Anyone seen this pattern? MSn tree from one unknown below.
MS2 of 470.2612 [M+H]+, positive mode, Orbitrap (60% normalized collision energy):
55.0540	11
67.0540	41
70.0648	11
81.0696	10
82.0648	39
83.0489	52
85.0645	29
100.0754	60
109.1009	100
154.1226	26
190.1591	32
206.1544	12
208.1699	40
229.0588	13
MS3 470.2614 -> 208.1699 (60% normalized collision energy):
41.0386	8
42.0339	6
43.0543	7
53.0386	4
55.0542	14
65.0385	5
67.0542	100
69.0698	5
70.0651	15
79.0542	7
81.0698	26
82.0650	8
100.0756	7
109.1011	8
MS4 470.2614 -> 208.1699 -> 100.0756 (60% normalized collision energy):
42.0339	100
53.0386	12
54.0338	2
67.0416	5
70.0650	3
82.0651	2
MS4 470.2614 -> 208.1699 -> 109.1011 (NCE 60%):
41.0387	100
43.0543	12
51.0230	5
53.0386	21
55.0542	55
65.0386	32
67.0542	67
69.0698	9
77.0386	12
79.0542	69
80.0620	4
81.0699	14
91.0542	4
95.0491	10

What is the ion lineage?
C24H35F3N3O3+ -(C11H13F3N2O2)-> C13H22NO+ -(C8H12)-> C5H10NO+
C24H35F3N3O3+ -(C11H13F3N2O2)-> C13H22NO+ -(C5H9NO)-> C8H13+
Question: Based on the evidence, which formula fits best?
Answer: C24H34F3N3O3
Question: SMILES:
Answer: COC1COCCC1NC1CCC(C(=O)N2CCc3ncc(C(F)(F)F)cc3C2)(C(C)C)C1
